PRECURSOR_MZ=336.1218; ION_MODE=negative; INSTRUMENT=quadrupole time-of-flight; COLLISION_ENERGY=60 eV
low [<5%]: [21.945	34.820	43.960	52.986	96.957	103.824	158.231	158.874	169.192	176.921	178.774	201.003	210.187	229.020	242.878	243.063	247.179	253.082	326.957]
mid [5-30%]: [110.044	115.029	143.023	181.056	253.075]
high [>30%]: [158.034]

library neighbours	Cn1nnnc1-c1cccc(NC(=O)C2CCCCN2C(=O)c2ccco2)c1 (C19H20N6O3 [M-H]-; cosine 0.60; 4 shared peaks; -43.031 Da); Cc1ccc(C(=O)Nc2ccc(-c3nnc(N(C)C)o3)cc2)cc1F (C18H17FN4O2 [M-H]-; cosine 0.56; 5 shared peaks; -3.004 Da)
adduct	[M-H]-
neutral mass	337.1287
formula	C16H15N7O2
smiles	Cn1nc(C(=O)Nc2cccc(-c3nnnn3C3CC3)c2)ccc1=O
